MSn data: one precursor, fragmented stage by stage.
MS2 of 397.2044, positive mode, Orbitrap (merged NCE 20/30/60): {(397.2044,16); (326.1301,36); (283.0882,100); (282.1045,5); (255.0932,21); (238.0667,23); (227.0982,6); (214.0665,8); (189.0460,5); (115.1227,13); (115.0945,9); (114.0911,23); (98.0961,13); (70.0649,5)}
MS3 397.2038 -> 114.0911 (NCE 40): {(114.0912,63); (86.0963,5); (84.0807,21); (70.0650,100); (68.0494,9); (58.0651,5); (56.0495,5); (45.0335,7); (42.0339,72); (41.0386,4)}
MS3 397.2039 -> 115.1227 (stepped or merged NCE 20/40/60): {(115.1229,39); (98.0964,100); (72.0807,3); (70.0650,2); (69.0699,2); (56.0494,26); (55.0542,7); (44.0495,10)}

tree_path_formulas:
C22H26FN4O2+ -(C16H11FN2O2)-> C6H15N2+
1. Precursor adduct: [M+H]+
2. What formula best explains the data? C22H25FN4O2
3. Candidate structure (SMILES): Cc1[nH]c(C=C2C(=O)Nc3ccc(F)cc32)c(C)c1C(=O)NCCN1CCCC1
4. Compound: Toceranib
